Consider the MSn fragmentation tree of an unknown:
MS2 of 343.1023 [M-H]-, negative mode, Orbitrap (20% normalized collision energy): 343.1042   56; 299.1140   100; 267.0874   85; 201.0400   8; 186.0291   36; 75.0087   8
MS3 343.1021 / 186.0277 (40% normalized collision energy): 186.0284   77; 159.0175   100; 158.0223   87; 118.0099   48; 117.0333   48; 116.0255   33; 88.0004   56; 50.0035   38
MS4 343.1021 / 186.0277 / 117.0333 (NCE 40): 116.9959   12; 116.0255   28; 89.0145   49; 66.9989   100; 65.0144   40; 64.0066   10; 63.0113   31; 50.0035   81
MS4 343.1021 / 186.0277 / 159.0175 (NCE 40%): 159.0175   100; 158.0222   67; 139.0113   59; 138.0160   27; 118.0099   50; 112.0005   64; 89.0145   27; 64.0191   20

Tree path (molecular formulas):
C14H14F3N4O3-, minus C7H11NO3 gives C7H3F3N3-, minus CF3 gives C6H3N3-
C14H14F3N4O3-, minus C7H11NO3 gives C7H3F3N3-, minus CHN gives C6H2F3N2-
1. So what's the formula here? C14H15F3N4O3
2. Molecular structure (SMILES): COCC1(C(=O)O)CCN(c2nccn3nc(C(F)(F)F)cc23)C1
